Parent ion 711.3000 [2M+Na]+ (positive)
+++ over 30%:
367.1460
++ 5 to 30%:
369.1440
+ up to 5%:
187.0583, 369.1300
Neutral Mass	344.1558
Formula	C19H24N2O2S
Instrument	Bruker timsTOF Pro 2
Collision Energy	stepped 20/40/60 eV
Ccs	278.1
